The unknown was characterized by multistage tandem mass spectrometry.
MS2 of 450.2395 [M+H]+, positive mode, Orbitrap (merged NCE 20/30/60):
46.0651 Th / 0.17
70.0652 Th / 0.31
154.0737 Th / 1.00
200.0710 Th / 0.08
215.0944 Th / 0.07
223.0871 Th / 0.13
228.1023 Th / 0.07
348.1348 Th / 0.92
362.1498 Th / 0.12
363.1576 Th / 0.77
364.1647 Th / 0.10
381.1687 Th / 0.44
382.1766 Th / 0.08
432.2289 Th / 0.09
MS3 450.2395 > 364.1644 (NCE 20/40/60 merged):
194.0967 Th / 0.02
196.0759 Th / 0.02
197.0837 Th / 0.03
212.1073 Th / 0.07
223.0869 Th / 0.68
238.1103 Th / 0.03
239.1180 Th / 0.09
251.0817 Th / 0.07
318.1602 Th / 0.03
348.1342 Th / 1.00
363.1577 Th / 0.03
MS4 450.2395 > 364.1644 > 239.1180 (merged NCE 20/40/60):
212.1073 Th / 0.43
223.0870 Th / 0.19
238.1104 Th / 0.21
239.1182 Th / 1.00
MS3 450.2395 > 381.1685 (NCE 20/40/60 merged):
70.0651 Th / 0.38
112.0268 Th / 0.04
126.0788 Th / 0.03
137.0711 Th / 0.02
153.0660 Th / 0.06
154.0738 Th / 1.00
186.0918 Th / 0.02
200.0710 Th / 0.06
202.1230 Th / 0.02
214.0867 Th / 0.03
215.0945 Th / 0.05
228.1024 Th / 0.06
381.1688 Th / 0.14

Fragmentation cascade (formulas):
C26H32N3O4+ -(C5H10O)-> C21H22N3O3+ -(C6H7NO2)-> C15H15N2O+
C26H32N3O4+ -(C5H9)-> C21H23N3O4+
- What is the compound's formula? C26H31N3O4
- What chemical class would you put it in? Organoheterocyclic compounds > Indoles and derivatives > Pyrroloindoles
- Resolved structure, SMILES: C=CC(C)(C)C12Nc3c(ccc4c3OC(C)(C)C=C4)C1(O)CC1C(=O)N3CCCC3C(=O)N12
